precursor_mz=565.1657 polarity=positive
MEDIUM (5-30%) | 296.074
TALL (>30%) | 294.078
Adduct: [2M+Na]+
Neutral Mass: 271.0878
Formula: C12H17NO4S
Instrument: Bruker timsTOF Pro 2
Collision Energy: 40 eV
Ccs: 234.4
